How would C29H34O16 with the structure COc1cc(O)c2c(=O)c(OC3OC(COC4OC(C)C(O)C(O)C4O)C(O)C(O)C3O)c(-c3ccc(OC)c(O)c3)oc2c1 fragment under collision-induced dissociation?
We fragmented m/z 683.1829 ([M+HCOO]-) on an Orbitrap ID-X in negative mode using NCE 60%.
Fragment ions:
         mass    norm. int.
     271.0247          0.09
     299.0196          0.63
     314.0432          1.00
     329.0666          0.03
